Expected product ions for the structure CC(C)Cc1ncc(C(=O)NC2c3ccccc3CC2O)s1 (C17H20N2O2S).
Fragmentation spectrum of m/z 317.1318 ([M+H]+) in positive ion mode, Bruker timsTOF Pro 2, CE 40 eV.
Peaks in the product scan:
strong (>30%): 142.0694 [C7H12NS+] 185.0753 [C8H13N2OS+]
medium (5-30%): 99.0144 [C4H5NS+] 100.0221 [C4H6NS+] 142.0202 [C5H6N2OS+] 143.0279 [C5H7N2OS+]
weak (<5%): 126.0017 [C5H4NOS+] 133.0657 [C9H9O+] 158.0606 [C10H8NO+] 317.1332 [C17H21N2O2S+]
